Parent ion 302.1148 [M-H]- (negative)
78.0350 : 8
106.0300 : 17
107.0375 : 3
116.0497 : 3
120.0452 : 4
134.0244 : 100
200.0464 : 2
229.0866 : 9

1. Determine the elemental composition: C15H17N3O4
2. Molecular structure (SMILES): CCn1ccc(C(=O)N(C)c2ccc(OCC(=O)O)cc2)n1
3. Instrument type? Bruker timsTOF Pro 2
4. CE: 60 eV
5. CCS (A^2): 169.8
